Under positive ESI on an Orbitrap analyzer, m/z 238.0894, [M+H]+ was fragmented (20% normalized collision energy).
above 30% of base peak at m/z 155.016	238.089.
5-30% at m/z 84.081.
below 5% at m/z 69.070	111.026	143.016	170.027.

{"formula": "C12H15NO2S", "smiles": "C1CCC(N2Cc3cc(C(=O)O)sc3C2)C1"}
